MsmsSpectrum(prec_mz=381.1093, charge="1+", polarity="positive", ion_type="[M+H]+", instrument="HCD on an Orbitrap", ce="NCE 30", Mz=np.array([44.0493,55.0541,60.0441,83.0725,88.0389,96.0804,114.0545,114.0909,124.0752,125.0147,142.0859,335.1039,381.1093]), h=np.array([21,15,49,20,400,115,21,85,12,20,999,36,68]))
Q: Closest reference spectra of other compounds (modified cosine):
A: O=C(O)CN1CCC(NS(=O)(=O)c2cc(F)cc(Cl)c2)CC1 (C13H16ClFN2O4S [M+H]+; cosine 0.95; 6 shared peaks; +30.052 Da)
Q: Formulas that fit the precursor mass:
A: C15H19F3N2O4S (+0.7 ppm), C18H13FN6O3 (-3.4 ppm), C11H18F5N4O3P (-4.3 ppm); 83 CHNOPSFCl formulas within 5 ppm
Q: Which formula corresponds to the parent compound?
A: C15H19F3N2O4S
Q: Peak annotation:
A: 335.1039 C14H18F3N2O2S+, 142.0859 C7H12NO2+, 114.0909 C6H12NO+, 96.0804 C6H10N+, 88.0389 C3H6NO2+, 60.0441 C2H6NO+
Q: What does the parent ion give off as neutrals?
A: CH2O2 (formic acid (or H2O + CO)) to 335.1039
Q: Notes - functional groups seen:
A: carboxylic acid, tertiary amine, sulfonamide, benzene ring, piperidine, trifluoromethyl
Q: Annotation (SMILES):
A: C1CN(CC(=O)O)CCC1NS(=O)(=O)c1ccc(C(F)(F)F)cc1C
